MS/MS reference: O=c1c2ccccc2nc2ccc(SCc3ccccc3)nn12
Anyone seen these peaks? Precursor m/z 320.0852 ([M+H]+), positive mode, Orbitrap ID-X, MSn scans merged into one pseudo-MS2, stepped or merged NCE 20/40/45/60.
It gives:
peak_mz=44.9792; intensity=659
peak_mz=51.0229; intensity=151
peak_mz=91.0540; intensity=176
peak_mz=123.0260; intensity=602
peak_mz=198.0660; intensity=406
peak_mz=228.0226; intensity=201
peak_mz=229.0304; intensity=500
peak_mz=320.0847; intensity=999
